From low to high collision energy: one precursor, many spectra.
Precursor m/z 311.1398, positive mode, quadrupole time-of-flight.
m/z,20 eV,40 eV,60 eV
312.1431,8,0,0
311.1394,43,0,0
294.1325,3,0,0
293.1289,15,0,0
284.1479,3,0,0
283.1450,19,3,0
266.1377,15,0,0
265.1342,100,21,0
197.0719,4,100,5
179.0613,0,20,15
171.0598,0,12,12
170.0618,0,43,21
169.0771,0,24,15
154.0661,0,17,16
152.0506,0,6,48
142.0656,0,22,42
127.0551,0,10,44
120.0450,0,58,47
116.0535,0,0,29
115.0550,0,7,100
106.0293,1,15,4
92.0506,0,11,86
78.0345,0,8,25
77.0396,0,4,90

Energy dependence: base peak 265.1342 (C17H17N2O+) at low CE -> 115.0550 (C9H7+) at high CE.
What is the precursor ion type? [M+H]+. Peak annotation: 293.1289 C18H17N2O2+, 283.1450 C17H19N2O2+, 265.1342 C17H17N2O+, 197.0719 C12H9N2O+, 179.0613 C12H7N2+, 170.0618 C11H8NO+, 169.0771 C11H9N2+, 154.0661 C11H8N+. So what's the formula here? C18H18N2O3. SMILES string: O=C(O)c1cc(C(=O)N(CC2CCC2)c2ccccc2)ccn1. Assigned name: 4-[(cyclobutylmethyl)(phenyl)carbamoyl]pyridine-2-carboxylic acid.
